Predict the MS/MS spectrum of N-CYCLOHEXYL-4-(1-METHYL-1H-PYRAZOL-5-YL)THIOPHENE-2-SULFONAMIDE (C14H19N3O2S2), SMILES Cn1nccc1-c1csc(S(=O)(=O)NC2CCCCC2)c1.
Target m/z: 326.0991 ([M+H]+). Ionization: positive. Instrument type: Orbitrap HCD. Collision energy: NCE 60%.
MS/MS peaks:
m/z,intensity,Annotation
55.054,125,C4H7+
83.085,61,C6H11+
119.060,46,
147.079,50,
163.032,131,C8H7N2S+
164.040,999,C8H8N2S+
165.048,385,C8H9N2S+
179.028,35,
